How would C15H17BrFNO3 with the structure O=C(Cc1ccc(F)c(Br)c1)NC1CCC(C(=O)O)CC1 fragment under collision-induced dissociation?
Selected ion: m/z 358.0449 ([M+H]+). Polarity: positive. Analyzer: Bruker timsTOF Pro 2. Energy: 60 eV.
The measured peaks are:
79.0541	24
81.0699	100
91.0551	7
108.0377	30
119.0492	25
135.0480	10
136.0323	9
152.0513	7
186.9540	47
186.9594	29
188.9530	78
Ion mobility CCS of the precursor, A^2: 181.6
